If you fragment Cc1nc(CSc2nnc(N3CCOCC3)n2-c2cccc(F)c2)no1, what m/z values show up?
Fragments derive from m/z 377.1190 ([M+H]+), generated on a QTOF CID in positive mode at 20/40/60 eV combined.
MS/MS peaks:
major: 377.1212
moderate: 163.0675, 207.0939, 223.0459, 280.0799, 281.0874
minor: 130.0327, 137.0542, 164.0636, 221.0305, 222.0451, 235.0456, 236.0530, 262.0454
CCS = 185.5
